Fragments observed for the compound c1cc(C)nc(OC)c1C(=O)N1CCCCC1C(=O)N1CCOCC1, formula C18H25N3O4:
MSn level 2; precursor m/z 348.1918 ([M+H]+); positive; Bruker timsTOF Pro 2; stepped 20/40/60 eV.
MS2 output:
150.0559 100
261.1243 46
348.1929 41
233.1295 39
136.0403 25
316.1669 17
92.0503 9
84.0817 8
219.1139 6
120.0450 6
203.1195 4
247.1084 3
108.0453 3
122.0609 3
94.0663 2
130.0873 2
Collision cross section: 183.6
